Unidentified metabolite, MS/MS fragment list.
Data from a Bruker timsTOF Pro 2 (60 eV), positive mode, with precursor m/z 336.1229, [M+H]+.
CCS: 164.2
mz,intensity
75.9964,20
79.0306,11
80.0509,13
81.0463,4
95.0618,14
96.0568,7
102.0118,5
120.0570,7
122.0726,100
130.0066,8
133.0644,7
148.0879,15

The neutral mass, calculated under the [M+H]+ assumption, is 336.1229 - 1.0073 = 335.1156 Da.
Elemental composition C15H18ClN5O2 (+2.2 ppm, RDBE 9), picked from 68 formulas within 10 ppm.
How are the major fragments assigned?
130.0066 C5H5ClNO+, loss of C10H14N4O
102.0118 C4H5ClN+, loss of C11H14N4O2
96.0568 C4H6N3+, loss of C11H13ClN2O2
95.0618 C5H7N2+, loss of C10H12ClN3O2
81.0463 C4H5N2+, loss of C11H14ClN3O2
80.0509 C5H6N+, loss of C10H13ClN4O2
75.9964 C2H3ClN+, loss of C13H16N4O2
Parts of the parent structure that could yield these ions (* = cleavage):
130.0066 *Cc1c(C)noc1Cl
96.0568 *N(*)c1ncccn1
81.0463 *c1ncccn1
Match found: C15H18ClN5O2 / Cc1noc(Cl)c1CCC(=O)N1CCN(c2ncccn2)CC1
